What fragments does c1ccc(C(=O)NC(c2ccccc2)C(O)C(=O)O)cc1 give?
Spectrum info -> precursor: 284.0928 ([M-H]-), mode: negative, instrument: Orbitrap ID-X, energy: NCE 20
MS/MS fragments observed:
major | 284.092 [C16H14NO4-]
moderate | 266.081 [C16H12NO3-],238.087 [C15H12NO2-],121.029,72.993 [C2HO3-]
minor | 120.046 [C7H6NO-],119.050 [C8H7O-]
